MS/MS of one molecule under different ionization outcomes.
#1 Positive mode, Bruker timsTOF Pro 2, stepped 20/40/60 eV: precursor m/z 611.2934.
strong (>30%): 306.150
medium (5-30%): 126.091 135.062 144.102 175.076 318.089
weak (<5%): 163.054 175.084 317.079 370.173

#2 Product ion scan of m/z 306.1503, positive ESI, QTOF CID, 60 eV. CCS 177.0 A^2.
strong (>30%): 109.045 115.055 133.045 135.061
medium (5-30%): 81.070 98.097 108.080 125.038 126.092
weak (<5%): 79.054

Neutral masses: 305.1431 from 611.2934 as [2M+H]+; 305.1430 from 306.1503 as [M+H]+.
Composition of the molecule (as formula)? C17H20FNO3
Key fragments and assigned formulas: from the [2M+H]+ precursor, 306.150 C17H21FNO3+; 144.102 C7H14NO2+; 126.091 C7H12NO+
Common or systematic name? 1-[4-(4-fluorophenyl)but-3-enoyl]-3-methylpiperidine-4-carboxylic acid
Structure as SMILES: CC1CN(C(=O)CC=Cc2ccc(F)cc2)CCC1C(=O)O
